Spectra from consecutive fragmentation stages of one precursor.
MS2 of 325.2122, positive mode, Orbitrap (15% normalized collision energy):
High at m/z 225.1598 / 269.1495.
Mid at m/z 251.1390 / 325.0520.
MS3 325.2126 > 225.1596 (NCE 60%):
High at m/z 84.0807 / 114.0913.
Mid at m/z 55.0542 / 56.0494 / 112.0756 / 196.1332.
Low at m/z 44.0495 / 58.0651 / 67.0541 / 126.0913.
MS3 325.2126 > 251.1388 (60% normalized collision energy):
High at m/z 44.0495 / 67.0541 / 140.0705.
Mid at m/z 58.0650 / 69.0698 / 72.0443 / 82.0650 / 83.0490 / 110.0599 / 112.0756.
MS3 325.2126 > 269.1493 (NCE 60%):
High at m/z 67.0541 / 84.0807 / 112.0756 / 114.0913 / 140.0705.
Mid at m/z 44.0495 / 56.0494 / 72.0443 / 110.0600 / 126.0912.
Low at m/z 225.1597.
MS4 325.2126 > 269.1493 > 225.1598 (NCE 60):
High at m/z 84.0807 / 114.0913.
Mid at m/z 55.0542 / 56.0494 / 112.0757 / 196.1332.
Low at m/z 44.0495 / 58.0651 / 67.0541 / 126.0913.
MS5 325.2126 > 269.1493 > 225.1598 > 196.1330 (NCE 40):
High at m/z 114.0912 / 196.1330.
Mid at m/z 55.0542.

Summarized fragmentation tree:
C17H29N2O4+ -(C5H8O2)-> C12H21N2O2+
C17H29N2O4+ -(C4H10O)-> C13H19N2O3+
C17H29N2O4+ -(C4H8)-> C13H21N2O4+ -(CO2)-> C12H21N2O2+ -(CH3N)-> C11H18NO2+
1. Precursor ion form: [M+H]+
2. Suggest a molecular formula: C17H28N2O4
3. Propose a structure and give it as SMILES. CC(C)(C)OC(=O)N1CCCC(C(=O)N2CC3COCC3C2)C1
